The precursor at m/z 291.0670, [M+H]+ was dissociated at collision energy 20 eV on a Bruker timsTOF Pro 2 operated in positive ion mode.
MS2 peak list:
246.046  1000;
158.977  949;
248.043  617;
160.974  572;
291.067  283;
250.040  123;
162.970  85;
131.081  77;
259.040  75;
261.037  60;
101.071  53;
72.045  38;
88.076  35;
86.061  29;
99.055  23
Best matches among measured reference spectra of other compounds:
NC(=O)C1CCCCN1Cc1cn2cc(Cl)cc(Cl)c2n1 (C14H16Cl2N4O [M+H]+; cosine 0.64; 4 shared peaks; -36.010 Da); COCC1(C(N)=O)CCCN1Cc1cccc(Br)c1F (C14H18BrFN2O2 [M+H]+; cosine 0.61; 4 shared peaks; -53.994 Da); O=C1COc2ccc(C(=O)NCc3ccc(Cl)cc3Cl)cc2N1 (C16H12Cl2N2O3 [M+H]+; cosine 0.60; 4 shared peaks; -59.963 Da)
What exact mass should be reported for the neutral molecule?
290.0589
Top-ranked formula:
C12H16Cl2N2O2
Main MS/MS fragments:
246.046 C11H14Cl2NO+, 158.977 C7H5Cl2+, 131.081 C5H11N2O2+
Precursor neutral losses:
CH3NO (formamide (or NH3 + CO)) to 246.046
Proposed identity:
2-{[(3,4-dichlorophenyl)methyl](2-methoxyethyl)amino}acetamide
Report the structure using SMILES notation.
COCCN(CC(N)=O)Cc1ccc(Cl)c(Cl)c1
